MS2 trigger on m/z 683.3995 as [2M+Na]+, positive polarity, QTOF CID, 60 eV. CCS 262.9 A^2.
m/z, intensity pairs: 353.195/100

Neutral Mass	330.2056
Formula	C18H26N4O2
Fragments	353.195 C18H26N4NaO2+
Rdbe	8
